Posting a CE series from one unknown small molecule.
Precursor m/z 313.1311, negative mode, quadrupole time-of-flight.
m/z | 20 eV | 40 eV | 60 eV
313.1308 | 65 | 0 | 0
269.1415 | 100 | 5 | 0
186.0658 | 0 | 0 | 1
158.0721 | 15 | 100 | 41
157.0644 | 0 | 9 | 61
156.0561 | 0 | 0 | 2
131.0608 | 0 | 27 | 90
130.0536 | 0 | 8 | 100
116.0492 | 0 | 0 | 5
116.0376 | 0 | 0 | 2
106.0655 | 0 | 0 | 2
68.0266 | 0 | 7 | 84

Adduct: [M-H]-
Fragments: 269.1415 C15H17N4O-, 158.0721 C9H8N3-, 157.0644 C11H9O-, 68.0266 C2H2N3-
Formula: C16H18N4O3
Smiles: Cc1cc(-n2cncn2)ccc1C(=O)N1CCCC(C(=O)O)C1
